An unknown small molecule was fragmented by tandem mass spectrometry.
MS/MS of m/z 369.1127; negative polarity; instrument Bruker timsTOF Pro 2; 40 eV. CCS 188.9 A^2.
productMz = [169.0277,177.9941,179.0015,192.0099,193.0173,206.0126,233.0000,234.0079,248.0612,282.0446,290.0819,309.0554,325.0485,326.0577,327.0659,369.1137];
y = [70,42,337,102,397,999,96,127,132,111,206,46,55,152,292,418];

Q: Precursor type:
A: [M-H]-
Q: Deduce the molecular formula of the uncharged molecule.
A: C19H19ClN4O2
Q: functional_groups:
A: amide, benzene ring, pyridine, pyrimidine, aryl chloride
Q: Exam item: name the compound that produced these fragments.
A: N-[(7-chloro-4-oxo-3,4-dihydroquinazolin-2-yl)methyl]-2-methyl-N-propylpyridine-4-carboxamide
Q: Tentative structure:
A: CCCN(Cc1nc2cc(Cl)ccc2c(=O)[nH]1)C(=O)c1ccnc(C)c1
